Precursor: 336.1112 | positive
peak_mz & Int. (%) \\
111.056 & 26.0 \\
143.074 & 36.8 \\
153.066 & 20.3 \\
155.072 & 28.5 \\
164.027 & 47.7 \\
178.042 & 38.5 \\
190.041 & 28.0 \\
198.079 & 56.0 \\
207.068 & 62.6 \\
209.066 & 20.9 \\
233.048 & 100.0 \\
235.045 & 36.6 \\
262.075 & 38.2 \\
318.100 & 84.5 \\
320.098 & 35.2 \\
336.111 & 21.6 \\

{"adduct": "[M+H]+", "formula": "C16H18ClN3O3", "smiles": "CC(CNC(=O)N1CCn2c(cc3ccc(Cl)cc32)C1)C(=O)O", "instrument": "Bruker timsTOF Pro 2", "collision_energy": "20/40/60 eV combined", "ccs": "175.5"}
